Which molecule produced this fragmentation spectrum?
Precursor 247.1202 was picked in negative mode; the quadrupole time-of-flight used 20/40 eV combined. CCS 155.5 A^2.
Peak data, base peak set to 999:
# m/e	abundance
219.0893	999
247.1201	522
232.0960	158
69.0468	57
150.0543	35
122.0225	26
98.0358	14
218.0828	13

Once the [M-H]- adduct is accounted for, M = 247.1202 + 1.0073 = 248.1275 Da.
Taking C12H16N4O2 from the 8 candidates at 10 ppm (+0.6 ppm error, RDBE 7).
Reading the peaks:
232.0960 C11H12N4O2-, loss of a methyl radical (CH3)
219.0893 C10H11N4O2-, loss of ethylene (C2H4)
150.0543 C8H8NO2-, loss of C4H7N3
Which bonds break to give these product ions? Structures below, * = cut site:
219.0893 *n1ncnc1CNC(=O)c1c(C)coc1C
150.0543 *CNC(=O)c1c(C)coc1C
The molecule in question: N-[(1-ethyl-1H-1,2,4-triazol-5-yl)methyl]-2,4-dimethylfuran-3-carboxamide (C12H16N4O2), SMILES CCn1ncnc1CNC(=O)c1c(C)coc1C.
